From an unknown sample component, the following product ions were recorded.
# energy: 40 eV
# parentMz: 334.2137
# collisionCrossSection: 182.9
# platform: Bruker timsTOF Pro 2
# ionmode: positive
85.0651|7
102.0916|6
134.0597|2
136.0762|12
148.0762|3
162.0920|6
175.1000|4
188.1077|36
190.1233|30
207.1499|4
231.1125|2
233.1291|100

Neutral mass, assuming [M+H]+: 334.2137 - 1.0073 = 333.2064 Da.
18 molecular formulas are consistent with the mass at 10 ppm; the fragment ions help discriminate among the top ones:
C18H27N3O3 +3.5 ppm, 98%
C12H28N7O2P +6.6 ppm, 65%
C11H24FN9O2 +8.2 ppm, 95%
C23H27NO -8.5 ppm, 49%
C18H27N3O3 explains the most fragment signal, so it is taken as the formula (+3.5 ppm, 7 rings plus double bonds).
Going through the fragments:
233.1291 C13H17N2O2+, loss of C5H11NO
190.1233 C12H16NO+, loss of C6H12N2O2
188.1077 C12H14NO+, loss of C6H14N2O2
162.0920 C10H12NO+, loss of C8H16N2O2
136.0762 C8H10NO+, loss of C10H18N2O2
102.0916 C5H12NO+, loss of C13H16N2O2
85.0651 C5H9O+, loss of C13H19N3O2
Compound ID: 3-{[1-(3-methoxyphenyl)pyrrolidin-3-yl]methyl}-1-[(oxolan-2-yl)methyl]urea; molecular formula C18H27N3O3; SMILES COc1cccc(N2CCC(CNC(=O)NCC3CCCO3)C2)c1
